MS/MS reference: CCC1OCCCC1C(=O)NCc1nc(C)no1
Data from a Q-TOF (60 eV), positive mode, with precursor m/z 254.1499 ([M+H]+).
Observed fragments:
> 30 %: 65.039 [C5H5+] 67.054 [C5H7+] 79.053 [C6H7+] 93.070 [C7H9+] 95.085 [C7H11+]
5–30 %: 69.033 [C4H5O+] 71.048 77.037 83.023 [C3H3N2O+] 91.055 [C7H7+] 93.067 105.068 123.053 132.084
CCS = 157.9
